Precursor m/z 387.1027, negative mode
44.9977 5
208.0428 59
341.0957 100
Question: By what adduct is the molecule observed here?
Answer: [M+HCOO]-
Question: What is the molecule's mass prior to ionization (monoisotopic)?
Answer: 342.1038
Question: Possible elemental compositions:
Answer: C18H18N2O3S (+2.0 ppm), C10H19F5N2O3S (+2.5 ppm), C15H22ClF3OS (+3.8 ppm); 43 CHNOPSFCl formulas within 5 ppm
Question: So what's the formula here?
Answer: C18H18N2O3S
Question: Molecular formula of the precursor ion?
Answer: C19H19N2O5S-
Question: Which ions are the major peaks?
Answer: 341.0957 C18H17N2O3S-, 208.0428 C10H10NO2S-
Question: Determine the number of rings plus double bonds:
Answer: 11
Question: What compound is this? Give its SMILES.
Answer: Cc1ccc(NC(=O)CS(=O)(=O)c2cn(C)c3ccccc23)cc1
Question: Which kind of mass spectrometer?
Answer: Orbitrap ID-X
Question: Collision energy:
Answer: NCE 15
